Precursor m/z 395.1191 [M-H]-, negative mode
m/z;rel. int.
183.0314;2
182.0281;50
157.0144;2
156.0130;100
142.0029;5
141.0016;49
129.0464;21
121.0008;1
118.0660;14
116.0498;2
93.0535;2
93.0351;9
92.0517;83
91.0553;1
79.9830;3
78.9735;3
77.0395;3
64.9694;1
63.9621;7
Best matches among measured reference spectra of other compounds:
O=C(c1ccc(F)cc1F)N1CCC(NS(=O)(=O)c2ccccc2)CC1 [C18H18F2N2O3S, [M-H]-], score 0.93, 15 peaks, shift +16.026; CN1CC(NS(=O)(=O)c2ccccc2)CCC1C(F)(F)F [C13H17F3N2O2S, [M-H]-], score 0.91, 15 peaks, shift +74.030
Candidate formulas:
C13H25F4N2O3PS (+1.0 ppm), C20H20N4O3S (+1.9 ppm), C16H25FO8S (+2.4 ppm), C18H17FN8S (-4.3 ppm); 167 CHNOPSFCl formulas within 10 ppm
Deduce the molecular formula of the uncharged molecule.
C20H20N4O3S
Identify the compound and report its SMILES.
O=C(c1ccc2nccnc2c1)N1CCC(NS(=O)(=O)c2ccccc2)CC1
Give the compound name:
N-[1-(quinoxaline-6-carbonyl)piperidin-4-yl]benzenesulfonamide
MS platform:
Bruker timsTOF Pro 2
CE:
60 eV
Collision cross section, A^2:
200.7
